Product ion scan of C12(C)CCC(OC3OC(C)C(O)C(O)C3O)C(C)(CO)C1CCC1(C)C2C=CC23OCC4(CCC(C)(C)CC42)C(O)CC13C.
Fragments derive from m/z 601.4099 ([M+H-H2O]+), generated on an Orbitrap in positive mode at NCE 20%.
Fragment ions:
437.3415	999
419.3311	695
601.4122	513
75.0437	452
455.3540	367
193.1589	354
407.3287	265
379.3007	263
